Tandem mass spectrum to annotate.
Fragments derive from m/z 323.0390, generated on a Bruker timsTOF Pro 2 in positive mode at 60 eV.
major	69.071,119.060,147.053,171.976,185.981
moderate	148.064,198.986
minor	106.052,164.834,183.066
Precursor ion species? [M+H]+
Deduce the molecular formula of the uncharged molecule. C14H15BrN2O2
Substructure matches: amide, lactam, benzene ring, aryl bromide
Report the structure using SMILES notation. O=C1CN(C(=O)C2CCCC2)c2ccc(Br)cc2N1
Assigned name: 7-bromo-4-cyclopentanecarbonyl-1,2,3,4-tetrahydroquinoxalin-2-one
